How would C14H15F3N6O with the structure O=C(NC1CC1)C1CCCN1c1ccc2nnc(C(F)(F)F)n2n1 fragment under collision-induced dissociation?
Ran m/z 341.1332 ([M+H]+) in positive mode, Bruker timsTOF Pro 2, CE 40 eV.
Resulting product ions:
low abundance (below 5%) at m/z 70.065 [C4H8N+] 125.108 [C7H13N2+] 141.027 188.093 [C9H10N5+] 202.046 216.049 [C7H5F3N5+] 239.056 [C10H6F3N4+] 244.082 [C9H9F3N5+] 268.081 [C11H9F3N5+] 274.092.
less abundant (5-30%) at m/z 68.050 [C4H6N+] 169.033 [C6H3F2N4+] 189.039 [C6H4F3N4+] 214.034 [C7H3F3N5+] 284.075 [C11H9F3N5O+].
abundant (above 30% of base peak) at m/z 256.081 [C10H9F3N5+] 341.135 [C14H16F3N6O+].
CCS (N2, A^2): 173.6
